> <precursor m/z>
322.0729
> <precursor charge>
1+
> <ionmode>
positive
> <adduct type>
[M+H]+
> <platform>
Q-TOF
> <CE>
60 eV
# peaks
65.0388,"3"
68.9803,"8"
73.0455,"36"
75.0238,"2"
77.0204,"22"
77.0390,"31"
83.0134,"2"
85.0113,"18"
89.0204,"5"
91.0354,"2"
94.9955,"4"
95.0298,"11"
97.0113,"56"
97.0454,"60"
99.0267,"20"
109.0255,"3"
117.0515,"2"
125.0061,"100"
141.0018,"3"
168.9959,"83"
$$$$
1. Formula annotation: C13H14F3NO3S
2. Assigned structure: Cc1cc(C(=O)NC(CC(F)(F)F)C2CC2)sc1C(=O)O
